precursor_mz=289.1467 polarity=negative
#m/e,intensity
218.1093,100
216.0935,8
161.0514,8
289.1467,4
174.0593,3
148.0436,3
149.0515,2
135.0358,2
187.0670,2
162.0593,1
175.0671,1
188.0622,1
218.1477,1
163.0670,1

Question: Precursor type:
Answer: [M-H]-
Question: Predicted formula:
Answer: C15H19FN4O
Question: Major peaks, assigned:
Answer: 218.1093 C12H13FN3-; 216.0935 C12H11FN3-; 161.0514 C9H6FN2-
Question: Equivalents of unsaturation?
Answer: 8
Question: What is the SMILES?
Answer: CCNC(=O)N1CCC(c2nc3c(F)cccc3[nH]2)CC1
Question: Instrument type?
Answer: Orbitrap ID-X
Question: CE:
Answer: stepped or merged NCE 15/20/60
